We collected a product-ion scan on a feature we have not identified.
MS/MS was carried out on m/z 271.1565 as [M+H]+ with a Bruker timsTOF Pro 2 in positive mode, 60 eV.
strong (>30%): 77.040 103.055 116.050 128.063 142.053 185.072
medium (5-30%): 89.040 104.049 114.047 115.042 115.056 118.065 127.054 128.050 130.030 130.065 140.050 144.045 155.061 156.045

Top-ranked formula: C15H18N4O. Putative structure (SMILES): Cn1ncc(C(=O)N2CCNCC2)c1-c1ccccc1.
